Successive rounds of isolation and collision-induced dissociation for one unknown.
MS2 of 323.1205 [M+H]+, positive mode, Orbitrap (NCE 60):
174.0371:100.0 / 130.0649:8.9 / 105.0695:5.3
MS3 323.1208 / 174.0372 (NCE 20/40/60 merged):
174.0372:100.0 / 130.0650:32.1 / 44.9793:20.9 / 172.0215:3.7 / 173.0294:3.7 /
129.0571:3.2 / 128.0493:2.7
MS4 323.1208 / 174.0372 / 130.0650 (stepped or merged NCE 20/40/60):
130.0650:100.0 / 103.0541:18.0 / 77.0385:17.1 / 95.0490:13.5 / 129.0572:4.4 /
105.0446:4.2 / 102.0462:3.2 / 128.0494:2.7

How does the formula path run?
C19H19N2OS+, minus C9H11NO gives C10H8NS+, minus CS gives C9H8N+
So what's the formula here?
C19H18N2OS
Structure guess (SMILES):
Cn1cc(SCC(=O)N2CCc3ccccc32)c2ccccc21
